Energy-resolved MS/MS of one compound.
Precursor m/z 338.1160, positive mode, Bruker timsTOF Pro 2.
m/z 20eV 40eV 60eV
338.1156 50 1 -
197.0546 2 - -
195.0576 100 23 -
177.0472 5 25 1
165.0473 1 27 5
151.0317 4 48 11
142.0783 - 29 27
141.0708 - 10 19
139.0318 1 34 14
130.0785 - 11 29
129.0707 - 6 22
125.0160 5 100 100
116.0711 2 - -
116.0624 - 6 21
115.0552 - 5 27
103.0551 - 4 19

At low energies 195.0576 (C11H12ClO+) dominates the spectrum; 125.0160 (C7H6Cl+) does so at high energies.
ADDUCT	[M+H]+
FRAGMENTS	195.0576 C11H12ClO+; 177.0472 C11H10Cl+; 165.0473 C10H10Cl+; 151.0317 C9H8Cl+; 142.0783 C11H10+; 141.0708 C11H9+; 139.0318 C8H8Cl+; 130.0785 C10H10+
FORMULA	C17H20ClNO4
SMILES	C1CN(C(=O)C2(c3ccccc3Cl)CCOCC2)CC1C(=O)O
